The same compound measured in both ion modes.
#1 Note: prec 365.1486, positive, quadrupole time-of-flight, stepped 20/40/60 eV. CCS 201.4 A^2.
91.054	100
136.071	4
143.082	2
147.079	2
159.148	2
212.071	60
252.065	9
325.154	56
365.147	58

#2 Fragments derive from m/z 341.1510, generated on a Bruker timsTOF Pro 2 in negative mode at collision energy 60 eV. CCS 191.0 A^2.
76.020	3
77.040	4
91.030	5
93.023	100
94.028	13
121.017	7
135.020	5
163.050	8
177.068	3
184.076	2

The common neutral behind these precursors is 342.1594 from 365.1486 as [M+Na]+; 342.1583 from 341.1510 as [M-H]-.
formula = C19H22N2O4
fragments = from the [M-H]- precursor, 177.068 C9H9N2O2-, 163.050 C8H7N2O2-, 121.017 C6H3NO2-, 93.023 C5H3NO-, 77.040 C6H5-
smiles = CC(C)N(CCC(=O)O)C(=O)c1ccc(OCc2ccccc2)nc1
